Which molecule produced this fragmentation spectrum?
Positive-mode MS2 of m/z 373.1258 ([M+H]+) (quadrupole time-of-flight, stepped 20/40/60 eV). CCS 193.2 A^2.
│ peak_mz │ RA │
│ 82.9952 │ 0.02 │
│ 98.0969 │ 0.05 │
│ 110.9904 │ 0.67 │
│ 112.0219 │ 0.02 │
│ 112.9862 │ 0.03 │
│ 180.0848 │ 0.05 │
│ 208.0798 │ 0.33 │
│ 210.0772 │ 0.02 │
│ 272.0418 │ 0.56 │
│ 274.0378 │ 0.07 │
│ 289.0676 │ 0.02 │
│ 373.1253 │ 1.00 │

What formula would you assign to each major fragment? 272.0418 C11H14NO3S2+, 110.9904 C5H3OS+, 98.0969 C6H12N+. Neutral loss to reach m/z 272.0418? C5H11NO. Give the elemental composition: C16H24N2O4S2. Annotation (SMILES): CC1CCN(S(=O)(=O)c2ccc(C(=O)NCC3(C)COC3)s2)CC1.
